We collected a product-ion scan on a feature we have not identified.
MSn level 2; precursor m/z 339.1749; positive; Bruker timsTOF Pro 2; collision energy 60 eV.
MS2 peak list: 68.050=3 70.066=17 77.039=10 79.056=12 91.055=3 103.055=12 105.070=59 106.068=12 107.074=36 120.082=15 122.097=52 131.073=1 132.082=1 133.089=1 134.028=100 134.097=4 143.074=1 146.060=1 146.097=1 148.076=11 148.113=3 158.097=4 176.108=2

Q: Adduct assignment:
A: [M+H]+
Q: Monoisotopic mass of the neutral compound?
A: 338.1664
Q: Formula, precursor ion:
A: C17H27N2O3S+
Q: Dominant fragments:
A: 134.028 C4H8NO2S+; 122.097 C8H12N+; 120.082 C8H10N+; 105.070 C8H9+; 70.066 C4H8N+
Q: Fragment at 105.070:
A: C8H9+
Q: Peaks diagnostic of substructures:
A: 77.039 = phenyl
Q: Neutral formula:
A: C17H26N2O3S
Q: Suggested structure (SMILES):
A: Cc1ccc(C)c(N(C(=O)CCN2CCCS2(=O)=O)C(C)C)c1
